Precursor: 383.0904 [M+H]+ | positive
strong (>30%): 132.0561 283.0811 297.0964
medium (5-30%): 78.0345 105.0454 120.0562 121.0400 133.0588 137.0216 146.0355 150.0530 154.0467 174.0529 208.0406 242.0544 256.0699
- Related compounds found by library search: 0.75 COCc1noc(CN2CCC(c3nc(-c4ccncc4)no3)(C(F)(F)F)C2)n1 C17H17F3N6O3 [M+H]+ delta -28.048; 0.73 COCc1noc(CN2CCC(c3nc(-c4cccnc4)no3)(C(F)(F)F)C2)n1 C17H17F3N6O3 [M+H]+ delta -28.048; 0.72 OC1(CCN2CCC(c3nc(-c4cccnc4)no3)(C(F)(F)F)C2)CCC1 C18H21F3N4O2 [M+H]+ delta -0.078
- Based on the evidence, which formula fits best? C15H13F3N6OS
- RDBE: 11
- What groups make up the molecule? tertiary amine; pyridine; pyrrolidine; trifluoromethyl
- Structure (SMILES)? FC(F)(F)C1(c2nc(-c3cccnc3)no2)CCN(Cc2cnns2)C1
- Name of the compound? 3-(5-{1-[(1,2,3-thiadiazol-5-yl)methyl]-3-(trifluoromethyl)pyrrolidin-3-yl}-1,2,4-oxadiazol-3-yl)pyridine
- Which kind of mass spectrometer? Bruker timsTOF Pro 2
- Collision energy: 40 eV
- Collision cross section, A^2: 177.5
